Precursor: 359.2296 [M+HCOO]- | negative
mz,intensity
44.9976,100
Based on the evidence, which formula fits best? C15H30N4O3
Annotated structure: COCCNC(=O)NCC1CCN(C(=O)NC(C)(C)C)CC1
Instrument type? Orbitrap ID-X
CE: NCE 15%
